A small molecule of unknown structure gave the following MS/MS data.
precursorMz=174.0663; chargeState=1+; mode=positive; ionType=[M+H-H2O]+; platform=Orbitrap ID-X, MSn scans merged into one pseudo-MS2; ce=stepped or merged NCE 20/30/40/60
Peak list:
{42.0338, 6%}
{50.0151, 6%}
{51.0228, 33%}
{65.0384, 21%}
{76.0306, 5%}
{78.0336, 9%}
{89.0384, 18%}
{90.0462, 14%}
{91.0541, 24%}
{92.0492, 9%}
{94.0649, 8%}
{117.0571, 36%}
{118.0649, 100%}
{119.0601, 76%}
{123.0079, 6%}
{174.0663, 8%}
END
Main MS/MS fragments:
78.0336 C5H4N+; 65.0384 C5H5+; 51.0228 C4H3+; 50.0151 C4H2+
Neutral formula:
C9H9N3O2
Which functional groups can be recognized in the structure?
carboxylic acid; pyrazole
Canonical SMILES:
Cn1ccc(-c2cc(C(=O)O)[nH]n2)c1
